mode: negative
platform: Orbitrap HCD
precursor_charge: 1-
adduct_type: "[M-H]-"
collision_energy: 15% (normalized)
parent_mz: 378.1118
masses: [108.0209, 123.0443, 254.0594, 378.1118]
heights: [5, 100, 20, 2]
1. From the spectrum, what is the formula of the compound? C17H21N3O5S
2. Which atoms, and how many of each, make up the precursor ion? C17H20N3O5S-
3. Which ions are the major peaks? 254.0594 C10H12N3O3S-
4. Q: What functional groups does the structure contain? lactam; methoxy; sulfonamide; benzene ring
5. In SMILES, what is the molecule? COc1ccccc1OCCNS(=O)(=O)c1cc2n(c1)CCCNC2=O
